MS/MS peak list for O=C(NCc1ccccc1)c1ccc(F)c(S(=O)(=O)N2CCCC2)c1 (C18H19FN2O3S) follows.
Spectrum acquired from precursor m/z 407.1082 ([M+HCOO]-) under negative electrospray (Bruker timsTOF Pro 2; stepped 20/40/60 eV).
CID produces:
m/z 361.1022; int 100; annotation C18H18FN2O3S-
m/z 134.0287; int 46; annotation C4H8NO2S-
m/z 228.0499; int 20; annotation C10H11FNO2S-
m/z 157.9844; int 15; annotation C6H3FO2S-
m/z 110.0166; int 9
m/z 63.9646; int 5
m/z 362.1218; int 2
m/z 110.0208; int 2
m/z 110.0228; int 2
CCS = 191.1
